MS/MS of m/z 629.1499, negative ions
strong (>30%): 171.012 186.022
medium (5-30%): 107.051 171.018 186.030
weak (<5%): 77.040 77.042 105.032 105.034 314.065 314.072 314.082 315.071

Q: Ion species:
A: [2M-H]-
Q: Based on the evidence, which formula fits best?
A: C13H17NO6S
Q: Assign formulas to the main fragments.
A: 186.022 C7H8NO3S-; 171.012 C7H7O3S-; 107.051 C7H7O-
Q: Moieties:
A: carboxylic acid, methoxy, sulfonamide, benzene ring
Q: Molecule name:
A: 4-(2-methoxybenzenesulfonamido)oxane-4-carboxylic acid
Q: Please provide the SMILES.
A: COc1ccccc1S(=O)(=O)NC1(C(=O)O)CCOCC1
Q: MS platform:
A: Bruker timsTOF Pro 2
Q: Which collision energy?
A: 60 eV
Q: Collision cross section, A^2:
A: 230.0
